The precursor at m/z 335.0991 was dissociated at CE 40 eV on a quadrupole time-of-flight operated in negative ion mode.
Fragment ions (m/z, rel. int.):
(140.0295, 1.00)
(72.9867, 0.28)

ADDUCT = [M-H]-
FORMULA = C15H17FN4O2S
PRECURSOR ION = C15H16FN4O2S-
GROUPS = methoxy, urea, benzene ring, aryl fluoride
SMILES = COc1ccc(C(C)NC(=O)Nc2nnc(C3CC3)s2)cc1F
